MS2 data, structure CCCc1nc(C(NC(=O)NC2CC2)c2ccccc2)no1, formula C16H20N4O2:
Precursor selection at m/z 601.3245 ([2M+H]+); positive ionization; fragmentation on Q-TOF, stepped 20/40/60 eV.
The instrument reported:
131.062 16 C8H7N2+
201.103 100 C12H13N2O+
218.130 11 C12H16N3O+
301.166 98 C16H21N4O2+
Ion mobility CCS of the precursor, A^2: 246.9
